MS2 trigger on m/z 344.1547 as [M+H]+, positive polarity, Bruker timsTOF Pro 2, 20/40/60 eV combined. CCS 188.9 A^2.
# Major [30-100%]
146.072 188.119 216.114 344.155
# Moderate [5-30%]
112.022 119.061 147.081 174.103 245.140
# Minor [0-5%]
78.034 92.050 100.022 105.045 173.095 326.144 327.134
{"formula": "C17H21N5OS", "neutral_losses": "H2O (water) to 326.144", "rdbe": "10", "smiles": "Cc1csc(CNC(=O)c2cc(C(C)C)nc3c2c(C)nn3C)n1"}
